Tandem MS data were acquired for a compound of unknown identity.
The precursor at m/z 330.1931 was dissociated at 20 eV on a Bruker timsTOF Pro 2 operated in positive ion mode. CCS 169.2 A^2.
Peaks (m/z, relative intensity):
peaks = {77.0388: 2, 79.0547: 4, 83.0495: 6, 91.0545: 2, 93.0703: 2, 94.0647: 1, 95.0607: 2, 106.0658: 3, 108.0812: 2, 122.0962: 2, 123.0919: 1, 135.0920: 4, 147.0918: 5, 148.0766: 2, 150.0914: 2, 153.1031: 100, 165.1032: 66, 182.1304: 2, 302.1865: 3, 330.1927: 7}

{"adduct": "[M+H]+", "formula": "C17H23N5O2", "smiles": "C#CCCC1(CCC(=O)NCC2CCOC2c2ccnn2C)N=N1"}
